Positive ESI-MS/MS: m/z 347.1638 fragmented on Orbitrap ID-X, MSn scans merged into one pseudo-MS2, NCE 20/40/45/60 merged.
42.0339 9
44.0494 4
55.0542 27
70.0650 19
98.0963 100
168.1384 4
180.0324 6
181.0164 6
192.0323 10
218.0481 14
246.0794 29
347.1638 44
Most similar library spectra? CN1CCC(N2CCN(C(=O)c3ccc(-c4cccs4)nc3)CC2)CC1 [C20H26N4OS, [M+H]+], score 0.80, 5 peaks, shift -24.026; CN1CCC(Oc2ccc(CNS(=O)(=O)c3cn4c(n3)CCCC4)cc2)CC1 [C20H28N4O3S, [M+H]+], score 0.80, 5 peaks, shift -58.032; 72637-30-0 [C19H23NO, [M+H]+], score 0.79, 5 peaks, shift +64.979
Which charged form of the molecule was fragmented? [M+H]+
What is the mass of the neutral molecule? 346.1560
Formula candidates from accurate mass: C18H23ClN4O (+1.4 ppm), C10H27ClN6O3S (+3.3 ppm), C16H28ClN2O2P (-3.4 ppm), C18H25F3OS (-3.7 ppm), C17H28Cl2N2O (-3.9 ppm); 31 CHNOPSFCl formulas within 5 ppm
What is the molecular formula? C18H23ClN4O
Annotated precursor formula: C18H24ClN4O+
Identify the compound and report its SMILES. Clc1cnc2nc(NC3CCN(CC4CCOC4)CC3)ccc2c1
